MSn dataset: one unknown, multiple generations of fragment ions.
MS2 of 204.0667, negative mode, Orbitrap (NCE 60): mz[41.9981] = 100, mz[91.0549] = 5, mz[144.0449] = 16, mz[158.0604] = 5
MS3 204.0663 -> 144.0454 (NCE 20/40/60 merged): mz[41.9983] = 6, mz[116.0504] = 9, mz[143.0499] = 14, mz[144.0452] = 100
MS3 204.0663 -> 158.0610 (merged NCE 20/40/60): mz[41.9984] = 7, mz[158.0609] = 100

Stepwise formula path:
C11H10NO3- -(C2H4O2)-> C9H6NO-
C11H10NO3- -(CH2O2)-> C10H8NO-
Question: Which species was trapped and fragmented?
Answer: [M-H]-
Question: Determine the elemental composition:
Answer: C11H11NO3
Question: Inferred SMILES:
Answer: CC(C(=O)O)N1Cc2ccccc2C1=O
